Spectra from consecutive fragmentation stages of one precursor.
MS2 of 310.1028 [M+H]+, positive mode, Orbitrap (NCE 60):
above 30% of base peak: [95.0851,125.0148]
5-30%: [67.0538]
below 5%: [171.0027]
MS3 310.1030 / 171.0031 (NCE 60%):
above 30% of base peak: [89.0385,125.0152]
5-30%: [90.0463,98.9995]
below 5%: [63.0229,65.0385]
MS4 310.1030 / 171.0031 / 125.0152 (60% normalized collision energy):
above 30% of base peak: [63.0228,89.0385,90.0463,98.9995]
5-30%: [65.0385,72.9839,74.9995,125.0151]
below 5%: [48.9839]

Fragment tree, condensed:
C16H21ClNOS+, minus C8H13NO gives C8H8ClS+, minus CH2S gives C7H6Cl+
Which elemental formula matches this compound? C16H20ClNOS
SMILES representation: O=C(CSCc1ccccc1Cl)NC1CC2CCC1C2
